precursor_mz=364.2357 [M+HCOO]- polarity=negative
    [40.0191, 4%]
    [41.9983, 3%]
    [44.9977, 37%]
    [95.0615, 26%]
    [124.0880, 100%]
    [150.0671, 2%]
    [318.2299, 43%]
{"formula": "C17H29N5O", "precursor_ion": "C18H30N5O3-", "fragments": "318.2299 C17H28N5O-; 124.0880 C6H10N3-; 95.0615 C5H7N2-; 40.0191 C2H2N-", "diagnostic_ions": "41.9983 = cyanate", "smiles": "CCc1cc(CNC(=O)NC2CCN(C3CCCC3)CC2)[nH]n1", "instrument": "Orbitrap ID-X, MSn scans merged into one pseudo-MS2", "collision_energy": "merged NCE 15/20/40/60"}
